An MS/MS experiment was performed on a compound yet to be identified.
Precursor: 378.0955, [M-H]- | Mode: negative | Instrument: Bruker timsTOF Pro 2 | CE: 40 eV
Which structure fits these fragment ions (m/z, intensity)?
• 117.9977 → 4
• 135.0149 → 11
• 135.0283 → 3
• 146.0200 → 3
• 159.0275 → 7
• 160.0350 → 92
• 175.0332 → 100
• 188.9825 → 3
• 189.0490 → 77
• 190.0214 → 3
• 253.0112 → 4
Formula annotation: C17H21N3O3S2
Groups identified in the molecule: amide; benzene ring
Q: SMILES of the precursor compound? O=C(CS(=O)(=O)Cc1nnc(-c2ccccc2)s1)NC1CCCCC1
